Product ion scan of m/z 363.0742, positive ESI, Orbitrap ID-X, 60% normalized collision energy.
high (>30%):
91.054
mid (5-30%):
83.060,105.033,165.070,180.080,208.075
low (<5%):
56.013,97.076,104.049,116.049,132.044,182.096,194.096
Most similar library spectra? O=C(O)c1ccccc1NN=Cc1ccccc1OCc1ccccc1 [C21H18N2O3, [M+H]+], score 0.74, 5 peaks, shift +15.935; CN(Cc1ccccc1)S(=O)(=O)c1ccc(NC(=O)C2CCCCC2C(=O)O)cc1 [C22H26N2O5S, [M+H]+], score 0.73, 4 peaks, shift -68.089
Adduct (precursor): [M+H]+
Elemental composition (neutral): C16H15N2O6P
Elemental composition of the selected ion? C16H16N2O6P+
Write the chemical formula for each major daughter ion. 208.075 C14H10NO+, 180.080 C13H10N+, 165.070 C13H9+, 104.049 C7H6N+, 91.054 C7H7+
Deduced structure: O=C1NC(c2ccccc2)(c2ccccc2)C(=O)N1COP(=O)(O)O
Name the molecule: Fosphenytoin
